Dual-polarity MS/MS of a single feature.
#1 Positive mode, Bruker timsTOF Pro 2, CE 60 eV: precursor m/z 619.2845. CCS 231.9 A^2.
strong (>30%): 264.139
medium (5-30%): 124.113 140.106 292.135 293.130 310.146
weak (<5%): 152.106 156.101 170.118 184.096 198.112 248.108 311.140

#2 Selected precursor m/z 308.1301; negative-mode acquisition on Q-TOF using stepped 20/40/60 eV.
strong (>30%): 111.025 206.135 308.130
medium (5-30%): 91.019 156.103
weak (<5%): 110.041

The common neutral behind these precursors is 309.1386 from 619.2845 as [2M+H]+, 309.1374 from 308.1301 as [M-H]-.
formula	C16H20FNO4
fragments	from the [M-H]- precursor, 206.135 C13H17FN-, 156.103 C8H14NO2-, 111.025 C6H4FO-, 91.019 C6H3O-
smiles	O=C(O)CC1CCCN(C(=O)COc2cccc(F)c2)CC1
